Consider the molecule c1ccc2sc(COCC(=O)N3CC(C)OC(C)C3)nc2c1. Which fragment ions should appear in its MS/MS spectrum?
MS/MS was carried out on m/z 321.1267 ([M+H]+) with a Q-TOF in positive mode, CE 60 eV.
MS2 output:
148.0222 100 C8H6NS+
104.0497 38
121.0109 15
108.0030 14
77.0385 7 C6H5+
136.0220 6 C7H6NS+
150.0179 5
116.0498 4
113.0300 3
155.0277 3
102.0340 3
Ion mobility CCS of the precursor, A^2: 175.8
